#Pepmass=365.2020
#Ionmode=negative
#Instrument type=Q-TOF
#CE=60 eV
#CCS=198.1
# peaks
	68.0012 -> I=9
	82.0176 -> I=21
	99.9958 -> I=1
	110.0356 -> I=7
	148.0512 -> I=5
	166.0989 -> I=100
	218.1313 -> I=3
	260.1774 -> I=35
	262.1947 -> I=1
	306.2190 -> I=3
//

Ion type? [M-H]-
Neutral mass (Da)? 366.2089
Which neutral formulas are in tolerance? C18H30N4O2S (+0.9 ppm), C16H35N2O3PS (-3.6 ppm), C17H35ClN2O2S (-4.1 ppm), C20H28F2N2O2 (-7.1 ppm), C15H32Cl2N6 (+7.4 ppm); 38 CHNOPSFCl formulas within 10 ppm
Which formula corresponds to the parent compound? C18H30N4O2S
Elemental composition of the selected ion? C18H29N4O2S-
Structure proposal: CCCN(CC(=O)Nc1nncs1)C1CC(OCC)C12CCCCC2
